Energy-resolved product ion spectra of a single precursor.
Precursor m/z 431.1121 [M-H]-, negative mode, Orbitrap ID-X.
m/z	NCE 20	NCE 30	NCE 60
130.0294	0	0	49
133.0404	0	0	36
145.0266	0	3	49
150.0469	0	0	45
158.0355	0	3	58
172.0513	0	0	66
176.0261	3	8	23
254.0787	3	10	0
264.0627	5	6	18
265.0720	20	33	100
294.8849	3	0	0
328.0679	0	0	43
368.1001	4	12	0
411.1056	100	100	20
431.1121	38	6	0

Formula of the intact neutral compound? C21H16F4N4O2
Which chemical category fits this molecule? Benzenoids > Benzene and substituted derivatives > Trifluoromethylbenzenes
Proposed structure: CC1=C(C(=O)Nc2cc3cn[nH]c3cc2F)C(c2ccc(C(F)(F)F)cc2)CC(=O)N1
